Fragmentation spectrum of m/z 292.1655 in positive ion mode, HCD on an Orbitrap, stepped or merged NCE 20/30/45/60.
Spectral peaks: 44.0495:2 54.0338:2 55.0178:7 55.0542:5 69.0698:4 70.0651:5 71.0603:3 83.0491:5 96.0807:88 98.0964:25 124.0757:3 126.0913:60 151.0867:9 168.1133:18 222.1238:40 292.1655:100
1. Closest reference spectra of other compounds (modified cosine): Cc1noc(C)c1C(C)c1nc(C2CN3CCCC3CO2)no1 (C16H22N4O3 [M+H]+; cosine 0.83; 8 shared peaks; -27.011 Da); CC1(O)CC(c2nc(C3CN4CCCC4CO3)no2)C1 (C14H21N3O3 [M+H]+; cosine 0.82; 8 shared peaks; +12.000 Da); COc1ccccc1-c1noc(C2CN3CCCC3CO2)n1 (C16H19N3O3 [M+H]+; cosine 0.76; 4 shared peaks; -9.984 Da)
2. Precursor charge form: [M+H]+
3. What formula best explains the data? C15H21N3O3
4. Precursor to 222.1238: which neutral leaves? C4H6O
5. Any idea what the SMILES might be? C1CC2COC(c3noc(C4CC45CCOC5)n3)CN2C1
6. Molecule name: 3-{hexahydro-1H-pyrrolo[2,1-c][1,4]oxazin-3-yl}-5-{5-oxaspiro[2.4]heptan-1-yl}-1,2,4-oxadiazole
